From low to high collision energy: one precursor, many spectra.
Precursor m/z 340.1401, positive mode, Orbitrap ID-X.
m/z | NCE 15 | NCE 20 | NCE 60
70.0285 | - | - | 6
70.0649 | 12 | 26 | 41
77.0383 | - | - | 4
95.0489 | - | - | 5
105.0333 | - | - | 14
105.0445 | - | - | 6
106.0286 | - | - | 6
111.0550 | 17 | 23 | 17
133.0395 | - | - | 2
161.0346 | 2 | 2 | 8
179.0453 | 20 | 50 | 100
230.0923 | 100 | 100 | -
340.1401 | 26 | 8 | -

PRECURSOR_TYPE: [M+H]+. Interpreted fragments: 230.0923 C12H12N3O2+; 111.0550 C5H7N2O+; 70.0649 C4H8N+. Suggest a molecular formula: C17H17N5O3. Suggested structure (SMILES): Cc1nccc(OC2CCN(C(=O)c3cc(-c4ccco4)[nH]n3)C2)n1.
